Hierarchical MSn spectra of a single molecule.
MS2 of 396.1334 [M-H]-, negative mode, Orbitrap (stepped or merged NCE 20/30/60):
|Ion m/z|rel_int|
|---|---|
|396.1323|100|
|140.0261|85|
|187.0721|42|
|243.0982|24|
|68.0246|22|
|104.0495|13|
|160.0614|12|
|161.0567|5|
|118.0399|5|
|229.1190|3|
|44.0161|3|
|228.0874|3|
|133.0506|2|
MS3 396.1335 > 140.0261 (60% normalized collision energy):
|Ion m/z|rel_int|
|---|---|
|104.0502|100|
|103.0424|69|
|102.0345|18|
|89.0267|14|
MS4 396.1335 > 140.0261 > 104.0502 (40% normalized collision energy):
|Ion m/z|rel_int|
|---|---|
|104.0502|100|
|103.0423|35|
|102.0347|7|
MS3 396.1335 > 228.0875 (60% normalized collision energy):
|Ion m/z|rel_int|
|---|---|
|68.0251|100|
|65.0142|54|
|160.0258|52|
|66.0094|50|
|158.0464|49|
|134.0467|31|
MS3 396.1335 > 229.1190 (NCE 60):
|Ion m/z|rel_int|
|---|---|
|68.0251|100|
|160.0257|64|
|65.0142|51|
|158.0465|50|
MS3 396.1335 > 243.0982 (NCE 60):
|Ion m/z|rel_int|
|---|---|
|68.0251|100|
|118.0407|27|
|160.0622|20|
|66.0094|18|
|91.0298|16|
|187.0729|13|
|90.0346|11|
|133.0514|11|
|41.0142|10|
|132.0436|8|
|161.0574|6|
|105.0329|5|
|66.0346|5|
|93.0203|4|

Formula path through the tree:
C19H19ClN7O- -(C8H9ClN2)-> C11H10N5O-
C19H19ClN7O- -(C8H6ClNO)-> C11H13N6-
C19H19ClN7O- -(C8H8ClN)-> C11H11N6O-
Which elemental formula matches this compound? C19H20ClN7O. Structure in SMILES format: Cc1ccc(NC(=O)C2CCCN(c3ccc(-n4cncn4)nn3)C2)c(Cl)c1.
